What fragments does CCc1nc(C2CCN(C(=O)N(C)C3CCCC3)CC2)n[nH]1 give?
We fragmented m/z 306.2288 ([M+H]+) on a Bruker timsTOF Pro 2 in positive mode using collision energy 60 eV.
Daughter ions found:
major [>30%]: [92.0503	124.0876	136.0873	148.0875	149.0947	164.1187]
moderate [5-30%]: [69.0708	79.0549	81.0456	82.0658	98.0721	109.0765	110.0722	135.0796	150.1023	162.1031]
